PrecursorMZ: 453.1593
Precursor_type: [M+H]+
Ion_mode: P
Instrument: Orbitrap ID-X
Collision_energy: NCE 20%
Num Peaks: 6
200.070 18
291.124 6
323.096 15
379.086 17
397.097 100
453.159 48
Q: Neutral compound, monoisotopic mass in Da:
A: 452.1518
Q: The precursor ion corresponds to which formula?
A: C23H25N4O4S+
Q: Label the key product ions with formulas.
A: 397.097 C19H17N4O4S+; 379.086 C19H15N4O3S+; 323.096 C17H15N4OS+
Q: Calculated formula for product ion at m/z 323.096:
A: C17H15N4OS+
Q: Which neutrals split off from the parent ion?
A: C4H8 (butene) to 397.097
Q: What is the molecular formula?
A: C23H24N4O4S
Q: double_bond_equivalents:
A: 14
Q: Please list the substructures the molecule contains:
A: ester; lactam; thioether; benzene ring; pyridine
Q: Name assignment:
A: tert-butyl 2-[2-oxo-3-[(5-pyridin-4-yl-1,3,4-oxadiazol-2-yl)sulfanyl]-4,5-dihydro-3H-1-benzazepin-1-yl]acetate
Q: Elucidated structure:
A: c1(SC2CCc3ccccc3N(CC(=O)OC(C)(C)C)C2=O)nnc(-c2ccncc2)o1
